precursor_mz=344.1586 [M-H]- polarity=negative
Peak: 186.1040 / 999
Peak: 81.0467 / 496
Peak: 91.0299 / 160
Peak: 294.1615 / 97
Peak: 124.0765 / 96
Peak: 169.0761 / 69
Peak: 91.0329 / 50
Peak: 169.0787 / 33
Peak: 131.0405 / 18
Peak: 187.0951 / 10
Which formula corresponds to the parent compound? C19H21F2N3O
Can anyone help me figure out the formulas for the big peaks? 294.1615 C18H20N3O-; 186.1040 C11H12N3-; 169.0761 C11H9N2-; 124.0765 C7H10NO-; 91.0299 C5H3N2-
Enter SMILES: O=C(CC1C=CCC1)NC(Cc1nccn1C(F)F)c1ccccc1
Instrument: Bruker timsTOF Pro 2
Which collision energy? 40 eV
Collision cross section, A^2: 182.2
